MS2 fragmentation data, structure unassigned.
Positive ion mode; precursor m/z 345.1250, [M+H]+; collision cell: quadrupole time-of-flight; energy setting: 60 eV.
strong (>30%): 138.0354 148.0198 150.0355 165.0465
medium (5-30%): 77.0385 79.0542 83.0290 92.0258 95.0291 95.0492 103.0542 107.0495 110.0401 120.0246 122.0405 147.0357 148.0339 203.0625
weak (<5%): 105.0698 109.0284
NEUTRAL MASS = 344.1172
PRECURSOR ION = C18H18FN2O4+
FRAGMENTS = 165.0465 C8H6FN2O+; 148.0198 C8H3FNO+; 147.0357 C8H4FN2+
DIAGNOSTIC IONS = 77.0385 = phenyl
FORMULA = C18H17FN2O4
RDBE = 11
GROUPS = alcohol; methoxy; benzene ring; pyrimidine; aryl fluoride
SMILES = n1(CC(O)COc2ccc(OC)cc2)cnc2cc(F)ccc2c1=O
